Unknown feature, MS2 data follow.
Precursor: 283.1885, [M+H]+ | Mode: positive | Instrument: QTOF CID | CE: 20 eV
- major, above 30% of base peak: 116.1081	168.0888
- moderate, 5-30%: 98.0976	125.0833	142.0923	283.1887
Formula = C12H22N6O2
Smiles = CN(C)c1nnc(CNC(=O)N2CCCC(C)(O)C2)[nH]1
